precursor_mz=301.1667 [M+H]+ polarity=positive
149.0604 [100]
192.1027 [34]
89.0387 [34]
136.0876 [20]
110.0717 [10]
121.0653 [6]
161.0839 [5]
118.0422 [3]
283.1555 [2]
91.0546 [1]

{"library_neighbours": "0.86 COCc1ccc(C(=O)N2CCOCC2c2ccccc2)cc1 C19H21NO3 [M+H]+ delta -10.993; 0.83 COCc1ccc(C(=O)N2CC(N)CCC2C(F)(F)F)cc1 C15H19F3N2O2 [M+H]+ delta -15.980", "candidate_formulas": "C8H22ClFN8O (+1.7 ppm), C16H20N4O2 (+2.7 ppm), C8H24N6O4S (+4.8 ppm), C13H24N4O2S (-8.6 ppm); 25 CHNOPSFCl formulas within 10 ppm", "formula": "C16H20N4O2", "smiles": "COCc1ccc(C(=O)NCCNc2ccc(C)nn2)cc1", "instrument": "Bruker timsTOF Pro 2", "collision_energy": "40 eV", "ccs": "178.0"}
